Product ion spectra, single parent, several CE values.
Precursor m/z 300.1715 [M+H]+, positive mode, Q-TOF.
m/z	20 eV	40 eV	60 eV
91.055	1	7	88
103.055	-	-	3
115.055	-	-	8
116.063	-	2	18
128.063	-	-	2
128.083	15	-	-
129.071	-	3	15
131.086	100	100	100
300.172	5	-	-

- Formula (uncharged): C17H21N3O2
- Structure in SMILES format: Cc1noc(C(C)NC(=O)CC2CCCc3ccccc32)n1
